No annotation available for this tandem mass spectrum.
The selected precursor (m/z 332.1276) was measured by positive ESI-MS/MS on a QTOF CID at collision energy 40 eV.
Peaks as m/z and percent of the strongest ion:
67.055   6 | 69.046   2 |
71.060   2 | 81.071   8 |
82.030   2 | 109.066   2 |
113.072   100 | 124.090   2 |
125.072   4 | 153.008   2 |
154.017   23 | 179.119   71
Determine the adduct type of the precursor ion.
[M+H]+
Top-ranked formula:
C16H18ClN5O
Translate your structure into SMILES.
CCc1nnc(CC2CCC(Nc3ncc(C#N)cc3Cl)C2)o1
